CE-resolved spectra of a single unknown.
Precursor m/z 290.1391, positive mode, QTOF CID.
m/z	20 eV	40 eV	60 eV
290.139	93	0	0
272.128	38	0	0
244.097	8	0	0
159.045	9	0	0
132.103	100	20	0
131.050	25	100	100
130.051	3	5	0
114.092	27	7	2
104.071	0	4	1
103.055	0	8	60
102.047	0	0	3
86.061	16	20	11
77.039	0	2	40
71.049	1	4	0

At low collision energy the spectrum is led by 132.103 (C6H14NO2+); at high energy, 131.050 (C9H7O+) takes over.
1. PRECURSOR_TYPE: [M+H]+
2. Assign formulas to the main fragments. 272.128 C16H18NO3+, 132.103 C6H14NO2+, 131.050 C9H7O+, 114.092 C6H12NO+, 103.055 C8H7+, 86.061 C4H8NO+, 77.039 C6H5+
3. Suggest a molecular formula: C16H19NO4
4. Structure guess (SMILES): O=C(Cc1coc2ccccc12)N1CCOCC1CCO
5. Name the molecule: 2-(1-benzofuran-3-yl)-1-[3-(2-hydroxyethyl)morpholin-4-yl]ethan-1-one
